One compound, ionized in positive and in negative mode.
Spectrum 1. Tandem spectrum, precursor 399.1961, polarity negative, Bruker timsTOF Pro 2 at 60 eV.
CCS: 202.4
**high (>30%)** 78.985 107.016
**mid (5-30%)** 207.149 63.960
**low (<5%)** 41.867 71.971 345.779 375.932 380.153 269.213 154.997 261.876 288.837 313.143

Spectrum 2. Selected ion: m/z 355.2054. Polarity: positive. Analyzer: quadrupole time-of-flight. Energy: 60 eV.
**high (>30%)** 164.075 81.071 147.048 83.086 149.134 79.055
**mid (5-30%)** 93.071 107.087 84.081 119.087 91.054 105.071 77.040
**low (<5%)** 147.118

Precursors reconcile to 354.1979 from 399.1961 as [M+HCOO]-, 354.1981 from 355.2054 as [M+H]+.
What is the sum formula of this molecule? C18H30N2O3S
What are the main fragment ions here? from the [M+H]+ precursor, 164.075 C6H14NO2S+, 149.134 C11H17+, 147.048 C6H11O2S+, 83.086 C6H11+, 81.071 C6H9+
What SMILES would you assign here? C1C2CC3CC(C2)C(CNC(=O)NC2CCC(C)S(=O)(=O)C2)C1C3
Putative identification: 1-[(adamantan-2-yl)methyl]-3-(6-methyl-1,1-dioxo-1lambda6-thian-3-yl)urea
